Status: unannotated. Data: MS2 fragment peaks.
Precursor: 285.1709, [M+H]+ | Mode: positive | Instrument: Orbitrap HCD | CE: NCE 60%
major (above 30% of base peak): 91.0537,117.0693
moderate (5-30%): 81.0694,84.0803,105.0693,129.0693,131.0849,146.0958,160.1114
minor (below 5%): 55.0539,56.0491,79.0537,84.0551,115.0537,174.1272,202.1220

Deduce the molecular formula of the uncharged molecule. C16H20N4O
Structure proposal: c1ccccc1C1(C)CCCN(C(=O)c2cnnn2C)C1
